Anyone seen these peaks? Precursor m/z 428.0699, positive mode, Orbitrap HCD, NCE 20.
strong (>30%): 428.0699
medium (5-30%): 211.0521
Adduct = [M+H]+
Neutral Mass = 427.0637
Formula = C17H19Cl2N5O2S
Precursor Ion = C17H20Cl2N5O2S+
Smiles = COCCn1c(SCc2ccc(Cl)cc2Cl)nnc1-c1cn(C)nc1OC
